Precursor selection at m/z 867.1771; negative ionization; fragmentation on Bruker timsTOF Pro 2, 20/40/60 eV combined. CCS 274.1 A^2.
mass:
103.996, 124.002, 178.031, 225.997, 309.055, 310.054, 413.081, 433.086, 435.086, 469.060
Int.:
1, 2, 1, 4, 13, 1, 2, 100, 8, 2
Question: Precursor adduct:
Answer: [2M-H]-
Question: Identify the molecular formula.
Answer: C18H18F4N2O4S
Question: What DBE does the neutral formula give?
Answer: 9
Question: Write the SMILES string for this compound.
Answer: COc1ccc(CN(C)S(=O)(=O)c2ccc(C(=O)NCC(F)(F)F)cc2)cc1F
Question: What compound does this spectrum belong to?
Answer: 4-{[(3-fluoro-4-methoxyphenyl)methyl](methyl)sulfamoyl}-N-(2,2,2-trifluoroethyl)benzamide
